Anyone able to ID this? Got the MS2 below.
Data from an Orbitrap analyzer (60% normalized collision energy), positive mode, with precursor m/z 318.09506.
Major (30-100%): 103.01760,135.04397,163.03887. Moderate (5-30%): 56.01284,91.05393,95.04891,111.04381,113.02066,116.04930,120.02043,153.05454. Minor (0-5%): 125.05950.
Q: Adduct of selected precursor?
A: [M+H]+
Q: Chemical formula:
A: C14H14F3NO4
Q: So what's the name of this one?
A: methyl 4-[3-(2,2,2-trifluoroethoxy)azetidine-1-carbonyl]benzoate
Q: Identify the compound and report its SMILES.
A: COC(=O)c1ccc(C(=O)N2CC(OCC(F)(F)F)C2)cc1
